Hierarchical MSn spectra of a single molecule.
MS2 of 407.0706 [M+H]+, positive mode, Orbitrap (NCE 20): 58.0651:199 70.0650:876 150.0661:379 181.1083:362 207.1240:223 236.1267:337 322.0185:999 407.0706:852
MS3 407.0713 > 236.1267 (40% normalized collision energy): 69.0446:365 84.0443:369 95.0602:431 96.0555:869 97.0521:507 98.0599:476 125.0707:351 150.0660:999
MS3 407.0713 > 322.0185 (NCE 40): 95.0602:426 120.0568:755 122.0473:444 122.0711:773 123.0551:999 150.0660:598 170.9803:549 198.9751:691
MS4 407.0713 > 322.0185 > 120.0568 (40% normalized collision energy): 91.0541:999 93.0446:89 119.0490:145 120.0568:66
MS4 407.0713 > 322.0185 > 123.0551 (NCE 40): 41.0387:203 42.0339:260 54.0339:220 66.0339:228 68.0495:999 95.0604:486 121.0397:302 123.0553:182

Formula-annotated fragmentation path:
C17H20BrN4O3+ -(C6H4BrO)-> C11H16N4O2+
C17H20BrN4O3+ -(C4H7NO)-> C13H13BrN3O2+ -(C5H5BrN3O)-> C8H8O+
C17H20BrN4O3+ -(C4H7NO)-> C13H13BrN3O2+ -(C7H6BrNO)-> C6H7N2O+
Question: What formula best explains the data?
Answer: C17H19BrN4O3
Question: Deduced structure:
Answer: CC(Oc1ccc(Br)cc1)C(=O)Nc1cnn(CC(=O)NC2CC2)c1
